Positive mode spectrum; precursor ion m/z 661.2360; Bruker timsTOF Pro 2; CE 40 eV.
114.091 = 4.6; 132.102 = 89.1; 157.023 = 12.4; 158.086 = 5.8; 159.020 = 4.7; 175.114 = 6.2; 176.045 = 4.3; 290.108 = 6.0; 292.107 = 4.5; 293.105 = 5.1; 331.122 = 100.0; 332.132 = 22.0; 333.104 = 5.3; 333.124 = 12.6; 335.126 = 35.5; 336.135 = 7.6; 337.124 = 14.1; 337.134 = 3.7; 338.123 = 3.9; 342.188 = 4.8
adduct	[2M+H]+
neutral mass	330.1146
formula	C15H20ClFN2O3
fragments	293.105 C15H18ClN2O2+; 132.102 C6H14NO2+; 114.091 C6H12NO+
groups	alcohol; urea; benzene ring; morpholine; aryl fluoride; aryl chloride
smiles	Clc1cccc(F)c1C(C)NC(=O)N1CC(C)OC(CO)C1
